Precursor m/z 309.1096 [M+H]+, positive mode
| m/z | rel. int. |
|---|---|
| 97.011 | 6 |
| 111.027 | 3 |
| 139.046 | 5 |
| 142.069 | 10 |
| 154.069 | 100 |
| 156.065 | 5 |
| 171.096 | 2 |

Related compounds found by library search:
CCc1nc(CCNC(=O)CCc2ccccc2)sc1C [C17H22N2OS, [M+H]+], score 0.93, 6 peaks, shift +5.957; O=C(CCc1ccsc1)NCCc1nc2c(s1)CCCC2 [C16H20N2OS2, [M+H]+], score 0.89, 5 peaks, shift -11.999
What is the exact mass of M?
308.1017
Molecular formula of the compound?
C15H20N2OS2
Q: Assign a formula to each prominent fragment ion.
154.069 C8H12NS+, 142.069 C7H12NS+, 139.046 C7H9NS+, 111.027 C6H7S+, 97.011 C5H5S+
Proposed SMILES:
CCc1nc(CCNC(=O)CCc2ccsc2)sc1C
Which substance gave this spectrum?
N-[2-(4-ethyl-5-methyl-1,3-thiazol-2-yl)ethyl]-3-(thiophen-3-yl)propanamide
Which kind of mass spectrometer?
Bruker timsTOF Pro 2
Which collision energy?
40 eV
CCS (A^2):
167.0
